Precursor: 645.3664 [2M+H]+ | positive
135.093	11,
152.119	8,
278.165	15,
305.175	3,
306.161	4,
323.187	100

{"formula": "C19H22N4O", "smiles": "Cc1cccc2c(CC(=O)NCc3[nH]nc4c3CCCC4)c[nH]c12", "instrument": "Bruker timsTOF Pro 2", "collision_energy": "40 eV", "ccs": "250.2"}
